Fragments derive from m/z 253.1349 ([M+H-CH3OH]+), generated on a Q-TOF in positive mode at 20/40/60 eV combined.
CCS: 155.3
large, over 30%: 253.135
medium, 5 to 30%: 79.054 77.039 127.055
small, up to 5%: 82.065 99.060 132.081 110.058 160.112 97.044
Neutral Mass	284.1536
Fragments	127.055 C7H8FO+; 99.060 C6H8F+; 82.065 C5H8N+; 79.054 C6H7+; 77.039 C6H5+
Formula	C14H21FN2O3
Groups	amide; methoxy; pyrrolidine
Smiles	COCC1(C(N)=O)CCCN1C(=O)C(F)=C1CCCC1
